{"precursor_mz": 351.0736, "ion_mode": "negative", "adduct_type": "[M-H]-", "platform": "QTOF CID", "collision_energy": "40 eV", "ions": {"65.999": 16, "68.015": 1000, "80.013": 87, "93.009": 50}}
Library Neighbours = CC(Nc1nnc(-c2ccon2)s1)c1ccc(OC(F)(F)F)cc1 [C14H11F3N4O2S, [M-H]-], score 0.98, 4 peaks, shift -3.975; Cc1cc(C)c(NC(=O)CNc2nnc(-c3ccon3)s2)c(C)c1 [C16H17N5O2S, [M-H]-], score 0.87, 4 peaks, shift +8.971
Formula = C15H14F2N4O2S
Groups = benzene ring
Smiles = c1cc(-c2nnc(NC(CC)c3ccc(OC(F)F)cc3)s2)no1
